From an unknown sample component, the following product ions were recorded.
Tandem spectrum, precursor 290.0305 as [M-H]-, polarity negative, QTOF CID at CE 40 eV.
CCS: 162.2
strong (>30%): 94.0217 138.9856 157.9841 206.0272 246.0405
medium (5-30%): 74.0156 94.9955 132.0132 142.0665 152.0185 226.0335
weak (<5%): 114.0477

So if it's [M-H]-, the molecule itself is 290.0305 + 1.0073 = 291.0378 Da.
53 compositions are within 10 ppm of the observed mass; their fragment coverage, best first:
C11H11F2NO4S +0.3 ppm, 100%
C10H9F3N3O2P -2.3 ppm, 100%
C14H10FNO3S +4.2 ppm, 100%
Fragments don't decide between C11H11F2NO4S and C10H9F3N3O2P here. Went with C11H11F2NO4S (+0.3 ppm, RDBE 6).
Fragment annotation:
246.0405 C10H10F2NO2S-, loss of carbon dioxide (CO2)
226.0335 C10H9FNO2S-, loss of CHFO2
157.9841 C6H3FO2S-, loss of C5H7FNO2
138.9856 C6H3O2S-, loss of C5H7F2NO2
94.0217 C6H3F-, loss of C5H7FNO4S
Which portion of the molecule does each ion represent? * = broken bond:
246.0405 *c1ccc(S(=O)(=O)N2CCC(F)C2)cc1F
157.9841 *c1ccc(S(*)(=O)=O)cc1F
94.0217 *c1ccc(*)c(F)c1
Compound: 2-fluoro-4-{[(3R)-3-fluoropyrrolidin-1-yl]sulfonyl}benzoic acid. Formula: C11H11F2NO4S. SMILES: O=C(O)c1ccc(S(=O)(=O)N2CCC(F)C2)cc1F.
